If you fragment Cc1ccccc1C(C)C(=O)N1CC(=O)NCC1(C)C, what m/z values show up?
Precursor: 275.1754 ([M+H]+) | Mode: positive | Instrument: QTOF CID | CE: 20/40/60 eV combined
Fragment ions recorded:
strong (>30%): 119.086 129.103 91.055
medium (5-30%): 275.176 117.070 72.081 103.054 104.062 77.039 148.112
weak (<5%): 115.055 204.102
